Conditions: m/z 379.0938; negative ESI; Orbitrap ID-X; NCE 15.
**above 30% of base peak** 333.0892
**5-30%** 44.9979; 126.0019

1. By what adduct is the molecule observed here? [M+HCOO]-
2. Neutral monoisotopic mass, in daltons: 334.0963
3. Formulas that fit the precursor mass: C19H20ClFS (-0.7 ppm), C11H24ClFN2O2S2 (+1.3 ppm), C14H17F3N2O2S (-2.1 ppm), C7H17F3N8S2 (-4.1 ppm), C17H19O5P (-4.2 ppm); 43 CHNOPSFCl formulas within 5 ppm
4. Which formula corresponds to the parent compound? C14H17F3N2O2S
5. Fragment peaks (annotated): 333.0892 C14H16F3N2O2S-, 126.0019 C5H4NOS-
6. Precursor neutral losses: CH2O2 (formic acid from the adduct) to 333.0892
7. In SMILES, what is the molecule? NC(=O)c1ccc(C(=O)NCC2CCC(C(F)(F)F)CC2)s1
